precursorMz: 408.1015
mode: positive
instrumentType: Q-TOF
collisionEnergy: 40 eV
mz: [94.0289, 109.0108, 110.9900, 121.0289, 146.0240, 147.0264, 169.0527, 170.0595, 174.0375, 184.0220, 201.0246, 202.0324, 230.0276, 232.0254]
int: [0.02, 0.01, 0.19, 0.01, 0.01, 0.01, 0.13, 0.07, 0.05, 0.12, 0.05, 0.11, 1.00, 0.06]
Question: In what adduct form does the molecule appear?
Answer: [M+H]+
Question: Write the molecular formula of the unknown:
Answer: C21H17N3O4S
Question: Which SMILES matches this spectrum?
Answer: NC(=O)C1CN(C(=O)c2cccc(NC(=O)c3cccs3)c2)c2ccccc2O1
